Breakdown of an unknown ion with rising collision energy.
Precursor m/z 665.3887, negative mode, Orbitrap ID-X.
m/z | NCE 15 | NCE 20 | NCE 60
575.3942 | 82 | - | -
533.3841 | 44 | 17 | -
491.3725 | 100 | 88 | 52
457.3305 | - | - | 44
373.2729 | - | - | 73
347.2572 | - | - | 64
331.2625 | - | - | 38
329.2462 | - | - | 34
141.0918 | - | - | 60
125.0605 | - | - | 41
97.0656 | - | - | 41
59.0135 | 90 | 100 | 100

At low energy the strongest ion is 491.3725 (C30H51O5-), but at high energy 59.0135 (C2H3O2-) outgrows it.
1. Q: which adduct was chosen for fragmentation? [M+HCOO]-
2. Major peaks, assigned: 575.3942 C34H55O7-, 533.3841 C32H53O6-, 491.3725 C30H51O5-, 457.3305 C29H45O4-, 373.2729 C24H37O3-, 347.2572 C22H35O3-, 331.2625 C22H35O2-, 329.2462 C22H33O2-
3. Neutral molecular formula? C35H56O9
4. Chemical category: Lipids and lipid-like molecules > Prenol lipids > Triterpenoids
5. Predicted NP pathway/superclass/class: Terpenoids / Triterpenoids
6. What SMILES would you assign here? C=C(C)C(O)CCC(C)(O)C1(O)CCC2(C)C1C(OC(C)=O)CC1C3(C)CCC(OC(=O)CC(=O)O)C(C)(C)C3CCC12C
